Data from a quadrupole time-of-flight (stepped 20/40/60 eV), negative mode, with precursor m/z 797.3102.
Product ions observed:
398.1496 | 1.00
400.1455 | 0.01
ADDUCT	[2M-H]-
FORMULA	C19H22ClN7O
